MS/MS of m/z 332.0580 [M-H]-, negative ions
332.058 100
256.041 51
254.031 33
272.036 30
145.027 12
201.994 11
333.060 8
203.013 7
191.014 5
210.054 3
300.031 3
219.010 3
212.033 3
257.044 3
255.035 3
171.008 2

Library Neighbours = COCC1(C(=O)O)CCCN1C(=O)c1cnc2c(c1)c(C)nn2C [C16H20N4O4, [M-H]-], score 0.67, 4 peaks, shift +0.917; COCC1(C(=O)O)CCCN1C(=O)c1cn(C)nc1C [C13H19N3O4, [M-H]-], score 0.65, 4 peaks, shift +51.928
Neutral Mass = 333.0646
Candidate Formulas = C14H14F3NO3S (+1.9 ppm), C10H14F3NO8 (-5.6 ppm), C9H13Cl2N9O (+9.8 ppm); 85 CHNOPSFCl formulas within 10 ppm
Formula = C14H14F3NO3S
Fragments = 272.036 C12H9F3NOS-; 210.054 C11H7F3N-; 145.027 C7H4F3-
Smiles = COC(=O)C1(NC(=O)c2ccc(C(F)(F)F)cc2)CCSC1
Instrument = Bruker timsTOF Pro 2
Collision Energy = 20/40/60 eV combined
Ccs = 182.4
